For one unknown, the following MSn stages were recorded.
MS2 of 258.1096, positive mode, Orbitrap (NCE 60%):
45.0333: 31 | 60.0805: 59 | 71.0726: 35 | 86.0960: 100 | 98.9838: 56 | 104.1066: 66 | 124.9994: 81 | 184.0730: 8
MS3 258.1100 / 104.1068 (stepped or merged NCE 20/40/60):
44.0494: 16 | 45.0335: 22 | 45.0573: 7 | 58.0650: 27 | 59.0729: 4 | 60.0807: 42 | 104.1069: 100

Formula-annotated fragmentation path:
C8H21NO6P+, minus C3H7O5P gives C5H14NO+
1. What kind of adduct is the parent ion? [M]+
2. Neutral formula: C8H21NO6P+
3. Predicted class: Glycerophosphocholines
4. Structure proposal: C[N+](C)(C)CCOP(=O)(O)OCC(O)CO
5. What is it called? Choline Alfoscerate
6. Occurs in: Homo sapiens, Caenorhabditis elegans
